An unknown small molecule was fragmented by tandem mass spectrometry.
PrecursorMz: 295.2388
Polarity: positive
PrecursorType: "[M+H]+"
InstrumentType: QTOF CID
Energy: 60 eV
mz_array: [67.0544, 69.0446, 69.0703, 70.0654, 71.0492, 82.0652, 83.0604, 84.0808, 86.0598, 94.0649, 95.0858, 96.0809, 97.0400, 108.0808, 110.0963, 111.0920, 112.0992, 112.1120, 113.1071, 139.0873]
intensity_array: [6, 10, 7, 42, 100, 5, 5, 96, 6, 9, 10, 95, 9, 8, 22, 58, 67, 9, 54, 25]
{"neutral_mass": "294.2307", "precursor_ion": "C17H31N2O2+", "fragments": "112.0992 C6H12N2+, 111.0920 C6H11N2+, 96.0809 C6H10N+, 84.0808 C5H10N+, 71.0492 C4H7O+", "diagnostic_ions": "70.0654 = pyrrolinium (proline/pyrrolidine immonium)", "formula": "C17H30N2O2", "rdbe": "4", "groups": "amide, tertiary amine, pyrrolidine", "smiles": "CC(C)C1CC(N2CCCC2)CN1C(=O)CC1CCCO1"}
